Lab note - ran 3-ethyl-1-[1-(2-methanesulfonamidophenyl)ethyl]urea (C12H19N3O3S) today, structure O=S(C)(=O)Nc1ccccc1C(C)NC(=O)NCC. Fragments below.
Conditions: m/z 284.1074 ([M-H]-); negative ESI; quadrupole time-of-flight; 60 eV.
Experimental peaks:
63.9625;10
76.9699;21
78.9859;25
91.0422;4
92.0502;100
116.0500;25
117.0451;3
118.0644;10
119.0610;13
135.0927;7
196.0441;3
213.0703;11
